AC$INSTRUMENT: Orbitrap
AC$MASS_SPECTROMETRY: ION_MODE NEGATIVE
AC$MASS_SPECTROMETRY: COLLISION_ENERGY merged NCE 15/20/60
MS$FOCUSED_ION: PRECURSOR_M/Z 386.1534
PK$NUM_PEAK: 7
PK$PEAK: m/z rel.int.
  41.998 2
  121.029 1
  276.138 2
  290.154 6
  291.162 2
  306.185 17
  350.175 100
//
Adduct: [M+Cl]-
Formula: C22H25NO3
Smiles: c1cc(C(=O)O)ccc1C(=O)Nc1ccc2c(c1)C(C)(C)CCC2(C)C
Name: Tamibarotene
